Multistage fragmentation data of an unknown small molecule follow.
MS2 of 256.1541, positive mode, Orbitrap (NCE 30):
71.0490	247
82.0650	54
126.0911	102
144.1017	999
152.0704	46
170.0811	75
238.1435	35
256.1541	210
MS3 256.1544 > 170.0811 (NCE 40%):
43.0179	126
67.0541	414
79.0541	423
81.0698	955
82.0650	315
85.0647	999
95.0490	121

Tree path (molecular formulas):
C13H22NO4+ -(C5H10O)-> C8H12NO3+
ADDUCT	[M+H]+
FORMULA	C13H21NO4
SMILES	O=C(O)CC1CCN(C(=O)CC2CCCO2)CC1
